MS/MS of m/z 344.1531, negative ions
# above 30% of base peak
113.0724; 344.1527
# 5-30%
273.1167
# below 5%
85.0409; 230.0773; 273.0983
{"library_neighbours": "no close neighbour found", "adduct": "[M-H]-", "candidate_formulas": "C17H20FN5O2 (+0.8 ppm), C10H28N5O4PS (+1.2 ppm), C16H24FNO6 (+4.7 ppm), C12H29ClN3O4P (+5.7 ppm); 48 CHNOPSFCl formulas within 10 ppm", "formula": "C17H20FN5O2", "precursor_ion": "C17H19FN5O2-", "fragments": "273.1167 C14H14FN4O-, 113.0724 C5H9N2O-", "smiles": "Cn1ccnc1C(NC(=O)N1CCNC(=O)CC1)c1cccc(F)c1", "instrument": "Bruker timsTOF Pro 2", "collision_energy": "20 eV", "ccs": "182.8"}
